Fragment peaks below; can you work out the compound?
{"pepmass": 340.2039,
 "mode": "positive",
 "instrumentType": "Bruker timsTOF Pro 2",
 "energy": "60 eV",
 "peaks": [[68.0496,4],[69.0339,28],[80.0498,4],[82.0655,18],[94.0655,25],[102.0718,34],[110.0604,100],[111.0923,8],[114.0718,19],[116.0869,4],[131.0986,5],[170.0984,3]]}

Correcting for [M+H]+, the parent compound comes out at 340.2039 - 1.0073 = 339.1966 Da.
Elemental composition C17H26FN3O3 (+2.4 ppm, RDBE 6), picked from 29 formulas within 10 ppm.
The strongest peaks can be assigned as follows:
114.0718 C6H9FN+, loss of C11H18N2O3
111.0923 C6H11N2+, loss of C11H16FNO3
110.0604 C6H8NO+, loss of C11H19FN2O2
102.0718 C5H9FN+, loss of C12H18N2O3
94.0655 C6H8N+, loss of C11H19FN2O3
82.0655 C5H8N+, loss of C12H19FN2O3
69.0339 C4H5O+, loss of C13H22FN3O2
Candidate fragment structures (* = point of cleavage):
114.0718 *CC1CC(F)CN1C*
110.0604 *Cc1nc(C)c(C)o1
69.0339 *C1CCOC1*
Note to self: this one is Cc1nc(CN2CC(F)CC2CNC(=O)C2CCOC2C)oc1C, C17H26FN3O3.
